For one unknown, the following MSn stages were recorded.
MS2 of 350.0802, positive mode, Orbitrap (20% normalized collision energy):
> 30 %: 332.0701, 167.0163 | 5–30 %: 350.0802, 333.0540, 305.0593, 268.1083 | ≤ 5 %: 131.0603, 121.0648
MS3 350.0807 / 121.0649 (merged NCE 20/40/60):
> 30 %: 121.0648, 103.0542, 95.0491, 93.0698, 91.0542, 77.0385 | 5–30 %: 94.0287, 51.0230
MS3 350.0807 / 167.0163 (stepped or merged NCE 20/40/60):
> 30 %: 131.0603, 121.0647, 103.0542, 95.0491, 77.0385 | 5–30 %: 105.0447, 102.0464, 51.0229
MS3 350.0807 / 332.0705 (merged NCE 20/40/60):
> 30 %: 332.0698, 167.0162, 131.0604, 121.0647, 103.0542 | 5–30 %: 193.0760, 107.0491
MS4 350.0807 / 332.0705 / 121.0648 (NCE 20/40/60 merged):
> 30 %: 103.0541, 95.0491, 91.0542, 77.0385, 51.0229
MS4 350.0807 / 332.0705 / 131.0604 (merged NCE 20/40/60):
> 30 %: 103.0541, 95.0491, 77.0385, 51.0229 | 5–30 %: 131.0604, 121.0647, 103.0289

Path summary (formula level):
C15H16N3O5S+, minus C7H9N3O3 gives C8H7O2S+
C15H16N3O5S+, minus H2O gives C15H14N3O4S+, minus C7H7NO4S gives C8H7N2+
Which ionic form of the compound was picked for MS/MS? [M+H]+
Which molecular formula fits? C15H15N3O5S
What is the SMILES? NS(=O)(=O)c1ccc(CCNC(=O)c2ccnc(C(=O)O)c2)cc1
